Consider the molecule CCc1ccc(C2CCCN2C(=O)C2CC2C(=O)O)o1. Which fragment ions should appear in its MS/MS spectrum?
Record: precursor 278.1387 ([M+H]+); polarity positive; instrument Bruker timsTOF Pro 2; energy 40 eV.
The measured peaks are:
strong: 91.055; 149.096; 131.086; 113.024; 93.070; 70.066. medium: 77.039; 79.055.
CCS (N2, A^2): 162.5
